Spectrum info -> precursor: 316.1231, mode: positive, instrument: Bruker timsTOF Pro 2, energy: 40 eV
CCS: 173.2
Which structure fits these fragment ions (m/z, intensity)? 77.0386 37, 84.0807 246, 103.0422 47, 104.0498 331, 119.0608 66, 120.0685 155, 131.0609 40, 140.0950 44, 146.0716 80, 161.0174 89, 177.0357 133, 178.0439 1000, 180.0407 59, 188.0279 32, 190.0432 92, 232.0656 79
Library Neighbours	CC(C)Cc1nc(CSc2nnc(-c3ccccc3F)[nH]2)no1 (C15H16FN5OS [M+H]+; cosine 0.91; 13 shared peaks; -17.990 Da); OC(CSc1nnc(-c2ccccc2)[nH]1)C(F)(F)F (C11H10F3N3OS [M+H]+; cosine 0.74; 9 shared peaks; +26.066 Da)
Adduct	[M+H]+
Formula	C15H17N5OS
Diagnostic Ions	77.0386 = phenyl
Smiles	CC(C)Cc1nc(CSc2nnc(-c3ccccc3)[nH]2)no1
